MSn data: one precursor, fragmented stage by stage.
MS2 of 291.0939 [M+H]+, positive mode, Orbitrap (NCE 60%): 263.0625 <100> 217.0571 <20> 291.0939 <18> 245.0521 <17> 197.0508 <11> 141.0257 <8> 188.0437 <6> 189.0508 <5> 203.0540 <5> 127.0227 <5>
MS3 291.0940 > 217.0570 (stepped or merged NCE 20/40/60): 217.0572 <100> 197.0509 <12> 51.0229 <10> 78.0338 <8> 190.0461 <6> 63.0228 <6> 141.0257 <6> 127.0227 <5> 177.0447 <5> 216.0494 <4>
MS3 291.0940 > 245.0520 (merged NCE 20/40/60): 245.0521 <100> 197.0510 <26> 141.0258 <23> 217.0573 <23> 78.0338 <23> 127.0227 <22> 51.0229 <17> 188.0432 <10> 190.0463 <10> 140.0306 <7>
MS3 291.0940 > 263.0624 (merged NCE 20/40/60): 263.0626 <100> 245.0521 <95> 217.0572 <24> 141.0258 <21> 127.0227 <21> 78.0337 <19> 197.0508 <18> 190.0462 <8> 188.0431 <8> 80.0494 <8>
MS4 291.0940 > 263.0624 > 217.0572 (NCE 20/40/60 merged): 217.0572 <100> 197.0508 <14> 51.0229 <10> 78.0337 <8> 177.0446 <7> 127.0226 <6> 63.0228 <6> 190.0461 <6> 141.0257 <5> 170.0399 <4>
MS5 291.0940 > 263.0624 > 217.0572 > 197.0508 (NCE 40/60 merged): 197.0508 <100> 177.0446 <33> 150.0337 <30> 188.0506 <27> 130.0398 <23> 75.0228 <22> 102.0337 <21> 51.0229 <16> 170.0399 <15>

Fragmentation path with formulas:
C15H13F2N2O2+ -(C3H6O2)-> C12H7F2N2+
C15H13F2N2O2+ -(C2H6O)-> C13H7F2N2O+
C15H13F2N2O2+ -(C2H4)-> C13H9F2N2O2+ -(CH2O2)-> C12H7F2N2+ -(FH)-> C12H6FN2+
formula	C15H12F2N2O2
smiles	O=C(O)c1nn(-c2ccc(F)cc2F)c2c1C1CCC2C1
name	(4R,7S)-Des-(3-amide-N-(tert-butyl)) Tedalinab-3-carboxylic Acid
